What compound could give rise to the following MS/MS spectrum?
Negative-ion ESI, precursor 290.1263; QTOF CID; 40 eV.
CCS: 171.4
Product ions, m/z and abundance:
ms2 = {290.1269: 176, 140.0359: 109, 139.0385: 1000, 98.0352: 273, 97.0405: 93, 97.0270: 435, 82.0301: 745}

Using [M-H]-, the arithmetic 290.1263 + 1.0073 gives 291.1336 Da for M.
How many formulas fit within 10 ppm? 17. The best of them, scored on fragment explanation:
C13H17N5O3 +1.5 ppm, 100%
C10H18FN5O4 -2.4 ppm, 100%
C11H22N3O4P -4.2 ppm, 100%
C8H18ClN9O +4.4 ppm, 100%
Coverage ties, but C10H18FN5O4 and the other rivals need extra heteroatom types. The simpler C13H17N5O3 is right (+1.5 ppm; RDBE 8).
Consistent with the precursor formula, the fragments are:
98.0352 C3H4N3O-, loss of C10H12N2O2
97.0405 C4H5N2O-, loss of C9H11N3O2
82.0301 C4H4NO-, loss of C9H12N4O2
Answer: 3-(5-methyl-1,2-oxazol-3-yl)-1-[(2R,3S)-2-(1-methyl-1H-pyrazol-4-yl)oxolan-3-yl]urea; C13H17N5O3; Cc1cc(NC(=O)NC2CCOC2c2cnn(C)c2)no1
Closely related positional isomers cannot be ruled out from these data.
